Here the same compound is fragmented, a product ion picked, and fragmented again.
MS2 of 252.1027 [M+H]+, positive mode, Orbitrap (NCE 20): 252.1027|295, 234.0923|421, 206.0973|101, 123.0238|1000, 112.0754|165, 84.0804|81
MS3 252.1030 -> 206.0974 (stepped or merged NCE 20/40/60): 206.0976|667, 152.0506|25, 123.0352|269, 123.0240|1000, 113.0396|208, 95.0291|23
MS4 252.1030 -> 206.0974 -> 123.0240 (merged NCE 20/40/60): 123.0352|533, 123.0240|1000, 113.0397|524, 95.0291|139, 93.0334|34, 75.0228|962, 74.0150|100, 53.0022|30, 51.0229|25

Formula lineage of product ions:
C13H15FNO3+ -(CH2O2)-> C12H13FNO+ -(C5H9N)-> C7H4FO+
Question: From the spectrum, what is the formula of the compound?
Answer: C13H14FNO3
Question: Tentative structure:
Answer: O=C(O)C1CCCN(C(=O)c2ccc(F)cc2)C1
